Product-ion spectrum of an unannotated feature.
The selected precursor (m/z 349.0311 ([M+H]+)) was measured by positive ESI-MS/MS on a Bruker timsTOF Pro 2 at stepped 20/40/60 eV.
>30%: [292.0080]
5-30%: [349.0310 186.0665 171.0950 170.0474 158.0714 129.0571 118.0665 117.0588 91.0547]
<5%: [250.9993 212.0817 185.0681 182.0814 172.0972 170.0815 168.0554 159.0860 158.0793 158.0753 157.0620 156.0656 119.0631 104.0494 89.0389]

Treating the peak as [M+H]+ leaves a neutral of 349.0311 - 1.0073 = 348.0238 Da.
The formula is C14H13BrN4O2 (+4.7 ppm, RDBE 10).
Can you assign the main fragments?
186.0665 C10H8N3O+, loss of C4H6BrNO
158.0714 C9H8N3+, loss of C5H6BrNO2
129.0571 C9H7N+, loss of C5H7BrN3O2
119.0631 C7H7N2+, loss of C7H7BrN2O2
118.0665 C8H8N+, loss of C6H6BrN3O2
117.0588 C8H7N+, loss of C6H7BrN3O2
89.0389 C7H5+, loss of C7H9BrN4O2
Fragment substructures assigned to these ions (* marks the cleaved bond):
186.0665 *Nc1cccc(Oc2ncc(*)cn2)c1
Result: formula C14H13BrN4O2, SMILES O=C1NCCC1Nc1cccc(Oc2ncc(Br)cn2)c1
